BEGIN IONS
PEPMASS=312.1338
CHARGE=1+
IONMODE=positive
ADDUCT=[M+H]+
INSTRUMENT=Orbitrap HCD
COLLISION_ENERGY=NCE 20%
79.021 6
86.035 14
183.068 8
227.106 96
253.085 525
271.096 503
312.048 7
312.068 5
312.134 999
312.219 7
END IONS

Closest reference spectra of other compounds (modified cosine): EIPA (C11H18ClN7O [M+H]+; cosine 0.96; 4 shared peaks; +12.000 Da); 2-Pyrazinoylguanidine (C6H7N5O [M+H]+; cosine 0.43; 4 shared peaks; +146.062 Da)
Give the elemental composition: C12H18ClN7O
Which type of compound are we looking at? Pyrazines
Which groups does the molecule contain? guanidine, aryl chloride
Compound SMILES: C1CCCCN(c2nc(N)c(C(=O)N=C(N)N)nc2Cl)C1
So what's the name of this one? n,n-hexamethyleneamiloride
